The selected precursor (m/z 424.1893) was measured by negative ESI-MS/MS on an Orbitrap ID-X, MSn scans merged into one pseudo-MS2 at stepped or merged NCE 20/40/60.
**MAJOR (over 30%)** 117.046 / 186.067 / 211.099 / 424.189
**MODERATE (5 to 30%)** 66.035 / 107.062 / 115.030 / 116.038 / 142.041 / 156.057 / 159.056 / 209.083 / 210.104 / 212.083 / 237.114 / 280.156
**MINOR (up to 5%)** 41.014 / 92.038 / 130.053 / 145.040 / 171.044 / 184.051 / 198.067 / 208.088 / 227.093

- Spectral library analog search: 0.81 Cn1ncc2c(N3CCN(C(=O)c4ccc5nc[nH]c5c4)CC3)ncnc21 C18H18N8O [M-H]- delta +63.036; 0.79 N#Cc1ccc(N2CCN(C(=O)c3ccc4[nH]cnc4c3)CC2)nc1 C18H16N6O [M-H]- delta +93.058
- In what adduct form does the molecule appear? [M-H]-
- Exact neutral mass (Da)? 425.1964
- Formula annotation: C24H23N7O
- Peak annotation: 237.114 C14H13N4-; 211.099 C12H11N4-; 186.067 C10H8N3O-; 117.046 C7H5N2-; 116.038 C7H4N2-
- Detected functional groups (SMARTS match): amide, benzene ring, pyridine, piperazine, imidazole, pyrimidine
- Canonical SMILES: O=C(c1ccc2nc[nH]c2c1)N1CCN(c2nc(-c3ccccn3)nc3c2CCC3)CC1
